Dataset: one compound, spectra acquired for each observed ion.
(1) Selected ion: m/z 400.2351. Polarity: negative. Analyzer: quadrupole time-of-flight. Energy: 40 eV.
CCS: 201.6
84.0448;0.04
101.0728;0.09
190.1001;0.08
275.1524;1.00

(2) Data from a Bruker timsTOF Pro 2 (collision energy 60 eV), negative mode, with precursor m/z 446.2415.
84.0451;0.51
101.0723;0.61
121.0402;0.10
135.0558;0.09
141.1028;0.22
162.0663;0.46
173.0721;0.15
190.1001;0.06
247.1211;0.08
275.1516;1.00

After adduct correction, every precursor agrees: 401.2424 from 400.2351 as [M-H]-, 401.2433 from 446.2415 as [M+HCOO]-.
1. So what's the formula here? C21H31N5O3
2. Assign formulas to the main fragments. from the [M+HCOO]- precursor, 275.1516 C14H19N4O2-, 162.0663 C8H8N3O-, 141.1028 C7H13N2O-, 101.0723 C4H9N2O-, 84.0451 C4H6NO-
3. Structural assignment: O=C(CCCNC(=O)NC1CCCCC1)NC1CCN(C(=O)c2ccccn2)C1
4. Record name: 4-[(cyclohexylcarbamoyl)amino]-N-[1-(pyridine-2-carbonyl)pyrrolidin-3-yl]butanamide
